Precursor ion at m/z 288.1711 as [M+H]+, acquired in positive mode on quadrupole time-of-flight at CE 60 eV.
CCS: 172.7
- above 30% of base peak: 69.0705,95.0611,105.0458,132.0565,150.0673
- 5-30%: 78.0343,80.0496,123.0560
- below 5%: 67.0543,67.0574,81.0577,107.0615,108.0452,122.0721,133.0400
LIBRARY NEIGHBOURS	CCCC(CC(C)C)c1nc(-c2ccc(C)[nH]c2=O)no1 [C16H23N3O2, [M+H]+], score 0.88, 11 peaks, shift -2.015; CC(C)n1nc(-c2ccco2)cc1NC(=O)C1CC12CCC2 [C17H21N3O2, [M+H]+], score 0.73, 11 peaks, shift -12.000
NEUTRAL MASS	287.1634
CANDIDATE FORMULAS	C7H23FN7O2P (+1.2 ppm), C16H21N3O2 (+1.6 ppm), C13H22FN3O3 (-2.4 ppm), C14H26NO3P (-4.2 ppm), C11H21F4N3O (+6.1 ppm); 13 CHNOPSFCl formulas within 10 ppm
FORMULA	C16H21N3O2
FRAGMENTS	105.0458 C6H5N2+; 95.0611 C5H7N2+; 69.0705 C5H9+
SMILES	C1CC(C)(C)CCC1c1nc(-c2ccc(C)[nH]c2=O)no1
